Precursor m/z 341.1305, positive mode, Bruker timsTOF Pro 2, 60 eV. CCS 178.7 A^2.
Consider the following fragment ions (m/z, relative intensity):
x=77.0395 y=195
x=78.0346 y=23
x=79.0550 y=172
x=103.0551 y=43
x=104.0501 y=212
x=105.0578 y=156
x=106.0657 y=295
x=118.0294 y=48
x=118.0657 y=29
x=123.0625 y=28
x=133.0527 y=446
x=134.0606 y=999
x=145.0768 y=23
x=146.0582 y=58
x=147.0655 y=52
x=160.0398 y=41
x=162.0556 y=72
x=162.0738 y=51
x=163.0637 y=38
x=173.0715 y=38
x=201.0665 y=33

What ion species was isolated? [M+H]+. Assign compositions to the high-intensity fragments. 134.0606 C8H8NO+; 133.0527 C8H7NO+; 106.0657 C7H8N+. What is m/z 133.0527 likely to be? C8H7NO+. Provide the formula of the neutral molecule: C19H17FN2O3. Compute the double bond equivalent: 12. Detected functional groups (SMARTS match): amide, alcohol, benzene ring, pyridine, pyrrolidine, furan, aryl fluoride. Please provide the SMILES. Cc1ccc2oc(C(=O)N3CC(O)CC3c3cccc(F)c3)cc2n1.
